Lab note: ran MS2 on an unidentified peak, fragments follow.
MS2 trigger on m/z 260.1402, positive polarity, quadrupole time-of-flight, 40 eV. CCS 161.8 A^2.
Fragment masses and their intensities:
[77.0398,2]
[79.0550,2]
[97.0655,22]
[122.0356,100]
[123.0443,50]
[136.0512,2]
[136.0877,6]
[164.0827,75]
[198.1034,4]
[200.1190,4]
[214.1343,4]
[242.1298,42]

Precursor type [M+H]+; M(neutral) = 260.1402 - 1.0073 = 259.1329 Da.
Even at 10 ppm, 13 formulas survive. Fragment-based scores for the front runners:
C11H18FN3O3 -1.1 ppm, 100%
C12H22NO3P -3.1 ppm, 100%
C14H17N3O2 +3.3 ppm, 100%
C13H22ClNO2 -3.8 ppm, 83%
C7H14FN9O +9.2 ppm, 99%
Equal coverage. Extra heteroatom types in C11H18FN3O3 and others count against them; C14H17N3O2 stands (+3.3 ppm, RDBE 8).
Here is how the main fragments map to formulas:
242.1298 C14H16N3O+, loss of water (H2O)
198.1034 C12H12N3+, loss of C2H6O2
164.0827 C8H10N3O+, loss of C6H8O
136.0877 C7H10N3+, loss of C7H8O2
123.0443 C7H7O2+, loss of C7H11N3
122.0356 C5H4N3O+, loss of C9H14O
97.0655 C6H9O+, loss of C8H9N3O
Bond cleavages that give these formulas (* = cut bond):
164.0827 *C(=O)Nc1cc2n(n1)CCCC2
136.0877 *Nc1cc2n(n1)CCCC2
123.0443 *C(=O)c1oc(C)cc1C
97.0655 *c1oc(C)cc1C
These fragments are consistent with 3,5-dimethyl-N-{4H,5H,6H,7H-pyrazolo[1,5-a]pyridin-2-yl}furan-2-carboxamide, C14H17N3O2 (Cc1cc(C)c(C(=O)Nc2cc3n(n2)CCCC3)o1).
